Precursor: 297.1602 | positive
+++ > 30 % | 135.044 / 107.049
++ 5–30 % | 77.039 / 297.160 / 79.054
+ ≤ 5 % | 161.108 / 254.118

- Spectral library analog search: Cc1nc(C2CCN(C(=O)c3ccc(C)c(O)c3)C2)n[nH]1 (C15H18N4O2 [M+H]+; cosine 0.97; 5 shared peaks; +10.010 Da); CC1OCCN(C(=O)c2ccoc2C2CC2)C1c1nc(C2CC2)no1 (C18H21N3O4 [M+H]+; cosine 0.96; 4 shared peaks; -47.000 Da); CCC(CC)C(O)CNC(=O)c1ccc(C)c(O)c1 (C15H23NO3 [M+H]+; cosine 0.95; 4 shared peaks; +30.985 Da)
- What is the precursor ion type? [M+H]+
- Possible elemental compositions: C18H20N2O2 (+1.5 ppm), C14H26ClFO3 (-8.5 ppm), C15H24N2O2S (-9.9 ppm); 25 CHNOPSFCl formulas within 10 ppm
- Which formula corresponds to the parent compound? C18H20N2O2
- Major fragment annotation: 135.044 C8H7O2+; 107.049 C7H7O+; 79.054 C6H7+; 77.039 C6H5+
- Suggested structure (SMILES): Cc1cc(O)cc(C(=O)N2CCN(c3ccccc3)CC2)c1
- Instrument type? Bruker timsTOF Pro 2
- Energy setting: stepped 20/40/60 eV
- Collision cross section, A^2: 177.0
